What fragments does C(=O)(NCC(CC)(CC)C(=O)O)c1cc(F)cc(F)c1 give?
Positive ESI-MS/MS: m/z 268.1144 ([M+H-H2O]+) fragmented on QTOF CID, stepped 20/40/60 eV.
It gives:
Mass	83.0863	113.0202	141.0152	158.0420	170.0420	240.1198
abundance	9	57	100	27	11	31
annotation	C6H11+	C6H3F2+	C7H3F2O+	C7H6F2NO+	C8H6F2NO+	C13H16F2NO+
